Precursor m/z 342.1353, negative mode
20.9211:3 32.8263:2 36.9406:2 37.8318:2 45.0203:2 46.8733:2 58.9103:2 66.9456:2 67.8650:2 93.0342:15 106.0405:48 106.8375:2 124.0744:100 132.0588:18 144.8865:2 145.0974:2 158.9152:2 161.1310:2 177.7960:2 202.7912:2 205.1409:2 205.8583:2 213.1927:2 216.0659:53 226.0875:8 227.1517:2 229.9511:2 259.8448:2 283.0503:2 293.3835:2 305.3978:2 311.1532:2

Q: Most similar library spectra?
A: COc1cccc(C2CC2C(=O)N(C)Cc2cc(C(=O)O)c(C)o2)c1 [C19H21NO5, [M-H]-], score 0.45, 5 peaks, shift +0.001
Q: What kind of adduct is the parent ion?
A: [M-H]-
Q: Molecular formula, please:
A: C19H21NO5
Q: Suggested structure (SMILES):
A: Cc1oc(CN(C)C(=O)CC2CCOc3ccccc32)cc1C(=O)O
Q: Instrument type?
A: Bruker timsTOF Pro 2
Q: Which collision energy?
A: 40 eV
Q: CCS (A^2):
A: 199.4
